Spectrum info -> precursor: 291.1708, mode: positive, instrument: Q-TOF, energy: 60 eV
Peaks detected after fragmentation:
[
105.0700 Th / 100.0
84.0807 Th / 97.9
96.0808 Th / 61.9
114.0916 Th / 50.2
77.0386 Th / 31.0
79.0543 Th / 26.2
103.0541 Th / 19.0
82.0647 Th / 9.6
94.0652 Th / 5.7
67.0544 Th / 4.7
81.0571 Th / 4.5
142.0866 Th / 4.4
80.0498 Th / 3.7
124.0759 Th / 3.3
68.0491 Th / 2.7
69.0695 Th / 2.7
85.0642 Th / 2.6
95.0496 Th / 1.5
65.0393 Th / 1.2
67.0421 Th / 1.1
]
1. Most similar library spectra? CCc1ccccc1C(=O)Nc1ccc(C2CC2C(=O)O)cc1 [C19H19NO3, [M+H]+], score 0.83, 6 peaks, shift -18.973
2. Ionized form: [M+H]+
3. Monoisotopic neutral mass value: 290.1630
4. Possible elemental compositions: C16H22N2O3 (+1.7 ppm), C10H23N6O2P (+5.2 ppm), C13H26N2O3S (-10.0 ppm); 14 CHNOPSFCl formulas within 10 ppm
5. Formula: C16H22N2O3
6. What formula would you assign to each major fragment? 105.0700 C8H9+, 96.0808 C6H10N+, 84.0807 C5H10N+
7. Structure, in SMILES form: Cc1ccccc1CNC(=O)CN1CCCC1(C)C(=O)O
